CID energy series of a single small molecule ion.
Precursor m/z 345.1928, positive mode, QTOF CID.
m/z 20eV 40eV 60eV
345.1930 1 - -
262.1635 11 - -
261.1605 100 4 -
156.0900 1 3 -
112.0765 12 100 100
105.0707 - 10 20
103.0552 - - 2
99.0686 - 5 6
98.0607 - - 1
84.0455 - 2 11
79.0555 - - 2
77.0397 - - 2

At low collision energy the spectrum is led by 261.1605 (C15H21N2O2+); at high energy, 112.0765 (C6H10NO+) takes over.
- What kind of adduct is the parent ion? [M+H]+
- Formula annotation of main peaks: 261.1605 C15H21N2O2+; 112.0765 C6H10NO+; 105.0707 C8H9+; 84.0455 C4H6NO+
- What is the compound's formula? C18H24N4O3
- Putative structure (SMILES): o1nc(C)nc1C1C(C)OCCN1CC(=O)NCc1ccccc1C
